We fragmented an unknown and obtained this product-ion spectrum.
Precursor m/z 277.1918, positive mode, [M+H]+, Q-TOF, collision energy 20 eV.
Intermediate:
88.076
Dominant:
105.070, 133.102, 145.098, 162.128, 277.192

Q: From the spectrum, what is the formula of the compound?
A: C16H24N2O2
Q: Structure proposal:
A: Cc1ccccc1CC(C)NCC(=O)N1CCOCC1
